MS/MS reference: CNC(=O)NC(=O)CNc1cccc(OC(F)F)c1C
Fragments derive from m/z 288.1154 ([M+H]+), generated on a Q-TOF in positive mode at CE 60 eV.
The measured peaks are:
peak|m/z (Th)|norm. int.|ion
1|109.045|1000|
2|136.076|930|C8H10NO+
3|134.061|476|
4|138.072|432|C8H9FN+
5|91.054|412|C7H7+
6|108.058|302|
7|186.074|283|C9H10F2NO+
8|83.030|263|
9|77.039|209|
10|107.049|196|C7H7O+
11|118.066|186|
12|106.066|182|C7H8N+
13|79.054|143|C6H7+
14|104.049|129|C7H6N+
15|107.073|125|C7H9N+
16|117.057|123|C8H7N+
CCS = 165.1
